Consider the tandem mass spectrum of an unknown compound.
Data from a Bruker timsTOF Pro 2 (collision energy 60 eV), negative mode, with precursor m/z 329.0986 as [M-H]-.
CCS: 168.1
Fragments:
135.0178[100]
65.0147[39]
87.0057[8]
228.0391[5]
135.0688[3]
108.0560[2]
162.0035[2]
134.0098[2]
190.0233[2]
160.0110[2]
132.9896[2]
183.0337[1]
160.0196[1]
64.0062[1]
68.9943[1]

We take [M-H]-, so the intact neutral weighs 329.0986 + 1.0073 = 330.1059 Da.
Of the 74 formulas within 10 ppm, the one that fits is C12H13F3N6O2 (+2.0 ppm, RDBE 8).
Product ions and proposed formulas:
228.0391 C9H5F3N3O-, loss of C3H7N3O
135.0178 C4H2F3N2-, loss of C8H10N4O2
65.0147 C3HN2-, loss of C9H11F3N4O2
Fragment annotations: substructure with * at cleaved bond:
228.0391 *C1CN(C(=O)c2cc(C(F)(F)F)n[nH]2)CC1*
135.0178 *c1cc(C(F)(F)F)n[nH]1
65.0147 *c1cc(*)[nH]n1
It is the C12H13F3N6O2 compound drawn as COC1CN(C(=O)c2cc(C(F)(F)F)n[nH]2)CC1c1c[nH]nn1.
